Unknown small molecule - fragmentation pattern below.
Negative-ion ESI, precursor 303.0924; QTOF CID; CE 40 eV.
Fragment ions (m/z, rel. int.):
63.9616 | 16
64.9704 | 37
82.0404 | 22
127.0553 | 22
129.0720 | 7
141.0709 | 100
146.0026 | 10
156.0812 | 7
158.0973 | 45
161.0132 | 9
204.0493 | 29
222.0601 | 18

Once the [M-H]- adduct is accounted for, M = 303.0924 + 1.0073 = 304.0997 Da.
A 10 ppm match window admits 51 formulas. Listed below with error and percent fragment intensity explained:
C14H16N4O2S +0.9 ppm, 100%
C11H17FN4O3S -2.8 ppm, 100%
C12H21N2O3PS -4.5 ppm, 93%
C8H18F2N4O4S -6.6 ppm, 100%
Equal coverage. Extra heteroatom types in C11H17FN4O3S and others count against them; C14H16N4O2S stands (+0.9 ppm, RDBE 9).
Major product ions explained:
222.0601 C11H12NO2S-, loss of C3H3N3
204.0493 C11H10NOS-, loss of C3H5N3O
158.0973 C11H12N-, loss of C3H3N3O2S
146.0026 C3H4N3O2S-, loss of C11H11N
141.0709 C11H9-, loss of C3H6N4O2S
127.0553 C10H7-, loss of C4H8N4O2S
82.0404 C3H4N3-, loss of C11H11NO2S
64.9704 HO2S-, loss of C14H14N4
63.9616 O2S-, loss of C14H15N4
These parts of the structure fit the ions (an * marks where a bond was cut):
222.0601 *S(=O)(=O)NC1C2CCc3ccccc3C21
158.0973 *NC1C2CCc3ccccc3C21
146.0026 *S(=O)(=O)c1cnnn1C
141.0709 *C1C2CCc3ccccc3C12
The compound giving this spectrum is N-{1H,1aH,2H,3H,7bH-cyclopropa[a]naphthalen-1-yl}-1-methyl-1H-1,2,3-triazole-5-sulfonamide, C14H16N4O2S, SMILES Cn1nncc1S(=O)(=O)NC1C2CCc3ccccc3C21.
